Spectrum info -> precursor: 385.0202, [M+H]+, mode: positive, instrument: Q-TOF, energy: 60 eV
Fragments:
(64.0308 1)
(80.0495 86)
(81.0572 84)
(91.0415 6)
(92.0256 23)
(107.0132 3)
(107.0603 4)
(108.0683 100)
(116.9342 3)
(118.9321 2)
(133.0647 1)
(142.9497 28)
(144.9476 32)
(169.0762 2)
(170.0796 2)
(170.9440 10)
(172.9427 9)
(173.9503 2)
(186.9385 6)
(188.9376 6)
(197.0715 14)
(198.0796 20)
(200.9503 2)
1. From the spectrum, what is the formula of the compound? C15H17BrN2O3S
2. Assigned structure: CCCOc1cc(S(=O)(=O)Nc2cccc(C)n2)ccc1Br
3. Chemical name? 4-bromo-N-(6-methylpyridin-2-yl)-3-propoxybenzene-1-sulfonamide
